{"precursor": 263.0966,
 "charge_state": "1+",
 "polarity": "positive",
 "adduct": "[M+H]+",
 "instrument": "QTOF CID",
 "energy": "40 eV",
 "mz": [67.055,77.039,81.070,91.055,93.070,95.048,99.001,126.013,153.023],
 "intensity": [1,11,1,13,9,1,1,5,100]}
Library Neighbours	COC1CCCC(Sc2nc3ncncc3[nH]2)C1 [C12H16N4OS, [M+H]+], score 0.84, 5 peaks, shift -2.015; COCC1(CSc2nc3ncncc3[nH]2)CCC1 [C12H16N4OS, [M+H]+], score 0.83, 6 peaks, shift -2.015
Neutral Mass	262.0888
Candidate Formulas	C12H14N4OS (+1.9 ppm), C9H15FN4O2S (-2.5 ppm), C6H17Cl2FN6 (+6.7 ppm); 23 CHNOPSFCl formulas within 10 ppm
Formula	C12H14N4OS
Fragments	153.023 C5H5N4S+; 91.055 C7H7+; 77.039 C6H5+
Smiles	c1ncc2[nH]c(SCC3CC4CCC3O4)nc2n1
